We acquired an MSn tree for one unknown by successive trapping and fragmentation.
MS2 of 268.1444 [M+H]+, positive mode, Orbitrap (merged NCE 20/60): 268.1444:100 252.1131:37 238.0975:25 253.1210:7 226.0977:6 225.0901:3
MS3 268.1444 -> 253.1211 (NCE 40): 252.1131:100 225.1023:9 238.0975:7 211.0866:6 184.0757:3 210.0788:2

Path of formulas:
C16H18N3O+ -(CH3)-> C15H15N3O+
{"formula": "C16H17N3O", "smiles": "CC(C)c1cc(-c2cncn2C)c2cccc(O)c2n1"}
